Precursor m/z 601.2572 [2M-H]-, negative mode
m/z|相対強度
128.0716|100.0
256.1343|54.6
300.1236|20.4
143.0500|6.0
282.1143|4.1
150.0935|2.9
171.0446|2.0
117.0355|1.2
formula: C17H19NO4
fragments: 300.1236 C17H18NO4-, 282.1143 C17H16NO3-, 256.1343 C16H18NO2-, 143.0500 C10H7O-, 128.0716 C6H10NO2-
groups: carboxylic acid, amide, benzene ring, piperidine, furan
smiles: O=C(O)C1CCCCN1C(=O)CCc1cc2ccccc2o1
instrument: Bruker timsTOF Pro 2
collision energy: 60 eV
ccs: 239.5
